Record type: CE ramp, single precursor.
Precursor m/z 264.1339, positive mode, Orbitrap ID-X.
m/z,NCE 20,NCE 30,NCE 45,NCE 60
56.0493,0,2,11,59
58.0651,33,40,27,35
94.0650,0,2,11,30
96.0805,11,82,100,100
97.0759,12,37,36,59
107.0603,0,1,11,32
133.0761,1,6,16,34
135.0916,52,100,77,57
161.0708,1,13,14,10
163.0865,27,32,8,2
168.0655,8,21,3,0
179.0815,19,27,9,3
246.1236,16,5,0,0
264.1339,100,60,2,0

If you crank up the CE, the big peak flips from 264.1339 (C13H18N3O3+) to 96.0805 (C6H10N+).
{"adduct": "[M+H]+", "formula": "C13H17N3O3", "smiles": "Cc1c(C2C(C(=O)O)CC(=O)N2C2CC2)cnn1C"}
